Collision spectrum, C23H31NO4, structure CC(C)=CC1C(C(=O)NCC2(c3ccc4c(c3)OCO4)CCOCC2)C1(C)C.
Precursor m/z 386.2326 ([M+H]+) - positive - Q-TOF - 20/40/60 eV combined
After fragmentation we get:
- major: 81.071	123.117	151.112
- moderate: 79.055	95.086	109.065	262.108	386.234
Collision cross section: 198.7
